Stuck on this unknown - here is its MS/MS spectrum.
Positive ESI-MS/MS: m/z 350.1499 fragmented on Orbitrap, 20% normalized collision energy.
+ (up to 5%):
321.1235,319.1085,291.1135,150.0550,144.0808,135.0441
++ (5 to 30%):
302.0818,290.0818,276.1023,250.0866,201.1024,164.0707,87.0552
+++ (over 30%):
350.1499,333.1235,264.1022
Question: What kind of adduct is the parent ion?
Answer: [M+H]+
Question: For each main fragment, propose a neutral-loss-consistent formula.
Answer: 333.1235 C20H17N2O3+; 302.0818 C19H12NO3+; 290.0818 C18H12NO3+; 276.1023 C18H14NO2+; 264.1022 C17H14NO2+; 250.0866 C16H12NO2+; 201.1024 C12H13N2O+; 87.0552 C3H7N2O+
Question: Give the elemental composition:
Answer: C20H19N3O3
Question: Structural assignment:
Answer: CNC(=O)C1Cc2c([nH]c3ccccc23)C(c2ccc3c(c2)OCO3)N1
